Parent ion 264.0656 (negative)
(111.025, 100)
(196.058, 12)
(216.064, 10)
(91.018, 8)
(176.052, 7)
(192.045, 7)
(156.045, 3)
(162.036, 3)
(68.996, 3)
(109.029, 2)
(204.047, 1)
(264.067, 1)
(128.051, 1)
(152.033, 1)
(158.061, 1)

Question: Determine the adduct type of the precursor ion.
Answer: [M-H]-
Question: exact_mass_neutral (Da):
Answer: 265.0726
Question: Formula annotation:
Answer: C11H11F4NO2
Question: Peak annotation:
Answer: 216.064 C10H9F3NO-, 196.058 C10H8F2NO-, 176.052 C10H7FNO-, 111.025 C6H4FO-, 91.018 C6H3O-
Question: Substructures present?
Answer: amide; benzene ring; trifluoromethyl; aryl fluoride
Question: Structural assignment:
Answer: CC(Oc1ccccc1F)C(=O)NCC(F)(F)F
Question: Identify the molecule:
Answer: 2-(2-fluorophenoxy)-N-(2,2,2-trifluoroethyl)propanamide
Question: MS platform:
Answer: Bruker timsTOF Pro 2
Question: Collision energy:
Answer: stepped 20/40/60 eV
Question: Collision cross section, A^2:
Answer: 151.5
